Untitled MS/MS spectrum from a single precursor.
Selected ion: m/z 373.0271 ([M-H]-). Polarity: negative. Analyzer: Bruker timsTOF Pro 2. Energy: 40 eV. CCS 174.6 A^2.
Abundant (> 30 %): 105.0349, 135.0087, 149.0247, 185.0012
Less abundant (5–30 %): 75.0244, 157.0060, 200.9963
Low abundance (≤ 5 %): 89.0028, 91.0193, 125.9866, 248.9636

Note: [M-H]- assumed; M = 373.0271 + 1.0073 = 374.0344 Da.
formula_candidates=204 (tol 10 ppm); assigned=C14H15ClN2O6S; error=+1.2 ppm; rdbe=8
Explained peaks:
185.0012 C8H6ClO3-, loss of C6H8N2O3S
157.0060 C7H6ClO2-, loss of C7H8N2O4S
149.0247 C8H5O3-, loss of C6H9ClN2O3S
135.0087 C7H3O3-, loss of C7H11ClN2O3S
105.0349 C7H5O-, loss of C7H9ClN2O5S
Thus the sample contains 5-chloro-4-[(5-ethyl-3-methyl-1,2-oxazol-4-yl)sulfamoyl]-2-methoxybenzoic acid (C14H15ClN2O6S), drawn as COc1cc(S(=O)(=O)Nc2c(C)noc2CC)c(Cl)cc1C(=O)O.
Other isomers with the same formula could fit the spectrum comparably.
